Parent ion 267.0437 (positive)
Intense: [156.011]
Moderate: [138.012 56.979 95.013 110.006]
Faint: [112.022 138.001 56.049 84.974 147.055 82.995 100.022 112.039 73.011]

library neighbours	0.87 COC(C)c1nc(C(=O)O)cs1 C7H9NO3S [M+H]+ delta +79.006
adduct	[M+H]+
candidate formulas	C11H10N2O4S (+1.1 ppm), C12H6N6S (-3.9 ppm), C7H14F3O3PS (+4.1 ppm); 23 CHNOPSFCl formulas within 5 ppm
formula	C11H10N2O4S
smiles	O=C(O)c1csc(CCNC(=O)c2ccco2)n1
instrument	Orbitrap ID-X
collision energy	60% (normalized)
